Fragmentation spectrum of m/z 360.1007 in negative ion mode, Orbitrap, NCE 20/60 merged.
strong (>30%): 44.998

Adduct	[M+HCOO]-
Formula	C18H18ClNO2
Rdbe	10
Smiles	O=C(CCc1cccc(Cl)c1)NCC1COc2ccccc21
